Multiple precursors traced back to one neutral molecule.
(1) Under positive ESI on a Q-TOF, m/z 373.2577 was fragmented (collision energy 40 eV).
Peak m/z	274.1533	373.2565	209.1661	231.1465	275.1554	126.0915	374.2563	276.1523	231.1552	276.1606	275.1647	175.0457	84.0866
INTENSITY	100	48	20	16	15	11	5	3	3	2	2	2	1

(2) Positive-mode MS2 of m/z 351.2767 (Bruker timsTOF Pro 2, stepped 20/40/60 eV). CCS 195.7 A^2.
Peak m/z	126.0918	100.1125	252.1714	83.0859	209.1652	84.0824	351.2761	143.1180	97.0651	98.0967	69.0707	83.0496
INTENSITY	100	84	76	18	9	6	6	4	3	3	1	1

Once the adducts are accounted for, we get 350.2685 from 373.2577 as [M+Na]+, 350.2694 from 351.2767 as [M+H]+.
- Molecular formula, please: C19H34N4O2
- Give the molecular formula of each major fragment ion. from the [M+H]+ precursor, 252.1714 C13H22N3O2+; 209.1652 C12H21N2O+; 126.0918 C7H12NO+; 100.1125 C6H14N+; 83.0859 C6H11+
- What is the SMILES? O=C(NC(CNC(=O)N1CCC(C)CC1)C1CC1)N1CCC(C)CC1
- Compound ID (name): N-{1-cyclopropyl-2-[(4-methylpiperidine-1-carbonyl)amino]ethyl}-4-methylpiperidine-1-carboxamide
